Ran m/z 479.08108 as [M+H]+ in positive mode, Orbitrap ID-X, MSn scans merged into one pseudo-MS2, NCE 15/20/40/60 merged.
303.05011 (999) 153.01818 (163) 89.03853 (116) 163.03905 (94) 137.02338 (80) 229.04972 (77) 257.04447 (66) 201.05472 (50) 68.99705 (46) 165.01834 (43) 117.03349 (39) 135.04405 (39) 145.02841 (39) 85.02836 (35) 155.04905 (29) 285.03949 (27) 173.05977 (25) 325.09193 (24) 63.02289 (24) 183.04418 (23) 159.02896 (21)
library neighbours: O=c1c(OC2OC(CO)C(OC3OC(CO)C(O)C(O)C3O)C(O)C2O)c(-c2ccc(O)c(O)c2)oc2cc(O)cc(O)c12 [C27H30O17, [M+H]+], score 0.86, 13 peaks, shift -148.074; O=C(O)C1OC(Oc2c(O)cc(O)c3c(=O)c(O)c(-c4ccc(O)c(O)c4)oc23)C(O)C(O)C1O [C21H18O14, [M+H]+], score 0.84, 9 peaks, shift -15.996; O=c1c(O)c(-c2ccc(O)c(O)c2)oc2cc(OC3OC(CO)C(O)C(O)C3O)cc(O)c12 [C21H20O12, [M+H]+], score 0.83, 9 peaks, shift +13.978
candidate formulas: C16H18ClF2N6O5P (+1.1 ppm), C21H18O13 (-2.0 ppm), C19H17ClFN6O4P (+3.5 ppm), C13H24ClF4N2O6PS (+4.3 ppm); 254 CHNOPSFCl formulas within 5 ppm
formula: C21H18O13
fragments: 303.05011 C15H11O7+; 257.04447 C14H9O5+; 163.03905 C9H7O3+; 153.01818 C7H5O4+; 68.99705 C3HO2+
neutral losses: C6H8O6 (an anhydro-hexuronic acid) to 303.05011
class: Phenylpropanoids and polyketides > Flavonoids > Flavonoid glycosides
np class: Shikimates and Phenylpropanoids; Flavonoids; Flavonols
smiles: O=C(O)C1OC(Oc2c(-c3ccc(O)c(O)c3)oc3cc(O)cc(O)c3c2=O)C(O)C(O)C1O
name: quercetin 3-O-glucuronide
reported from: Vitis vinifera, Betula pendula and others
